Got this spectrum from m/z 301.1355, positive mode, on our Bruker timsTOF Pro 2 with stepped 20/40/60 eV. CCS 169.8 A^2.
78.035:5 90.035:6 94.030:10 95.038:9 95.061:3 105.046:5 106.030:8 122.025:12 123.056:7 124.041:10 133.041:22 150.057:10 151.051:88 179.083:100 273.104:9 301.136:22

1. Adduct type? [M+H]+
2. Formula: C17H17FN2O2
3. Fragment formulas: 273.104 C15H14FN2O2+, 179.083 C9H11N2O2+, 151.051 C7H7N2O2+, 150.057 C8H8NO2+, 124.041 C6H6NO2+, 122.025 C6H4NO2+
4. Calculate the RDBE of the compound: 10
5. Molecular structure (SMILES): CCOc1ccc(C(=O)N2CCC2c2ccc(F)cc2)cn1
6. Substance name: 2-ethoxy-5-[2-(4-fluorophenyl)azetidine-1-carbonyl]pyridine
